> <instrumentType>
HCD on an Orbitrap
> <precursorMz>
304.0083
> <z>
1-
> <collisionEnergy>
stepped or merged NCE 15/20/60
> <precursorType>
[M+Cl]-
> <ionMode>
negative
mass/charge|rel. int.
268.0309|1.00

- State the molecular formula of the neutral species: C11H12ClN3OS
- What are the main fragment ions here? 268.0309 C11H11ClN3OS-
- Which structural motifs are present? pyridine, aryl chloride
- Tentative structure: C[S+]([O-])CCNc1ccc2cc(Cl)cnc2n1
